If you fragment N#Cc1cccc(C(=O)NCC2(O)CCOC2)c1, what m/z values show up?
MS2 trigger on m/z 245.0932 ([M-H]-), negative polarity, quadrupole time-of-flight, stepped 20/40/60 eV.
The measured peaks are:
245.0930:100 102.0354:74 145.0403:22 159.0562:10 142.0518:5
Collision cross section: 156.6
